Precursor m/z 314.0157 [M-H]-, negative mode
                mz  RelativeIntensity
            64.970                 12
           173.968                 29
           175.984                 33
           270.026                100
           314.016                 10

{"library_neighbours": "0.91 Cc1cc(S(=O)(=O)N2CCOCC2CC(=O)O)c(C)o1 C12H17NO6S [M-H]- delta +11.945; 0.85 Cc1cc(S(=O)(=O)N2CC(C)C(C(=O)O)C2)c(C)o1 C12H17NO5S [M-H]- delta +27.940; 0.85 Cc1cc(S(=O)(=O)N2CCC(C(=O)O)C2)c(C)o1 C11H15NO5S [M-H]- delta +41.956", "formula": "C12H13NO5S2", "fragments": "270.026 C11H12NO3S2-; 175.984 C5H6NO2S2-; 173.968 C5H4NO2S2-; 64.970 HO2S-", "smiles": "Cc1oc(C)c(S(=O)(=O)NCc2ccsc2)c1C(=O)O", "instrument": "Orbitrap ID-X", "collision_energy": "20% (normalized)"}
